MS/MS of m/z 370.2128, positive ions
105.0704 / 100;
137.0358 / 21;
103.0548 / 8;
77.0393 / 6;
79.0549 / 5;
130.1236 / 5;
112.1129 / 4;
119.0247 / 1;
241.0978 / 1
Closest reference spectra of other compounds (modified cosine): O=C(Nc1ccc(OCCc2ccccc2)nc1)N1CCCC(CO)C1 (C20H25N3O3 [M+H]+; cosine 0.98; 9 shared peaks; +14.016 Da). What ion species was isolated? [M+H]+. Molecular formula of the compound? C21H27N3O3. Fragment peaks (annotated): 137.0358 C6H5N2O2+; 105.0704 C8H9+; 103.0548 C8H7+; 79.0549 C6H7+; 77.0393 C6H5+. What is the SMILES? CC(O)C1CCN(C(=O)Nc2ccc(OCCc3ccccc3)nc2)CC1. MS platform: Bruker timsTOF Pro 2. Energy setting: 40 eV. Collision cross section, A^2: 197.6.
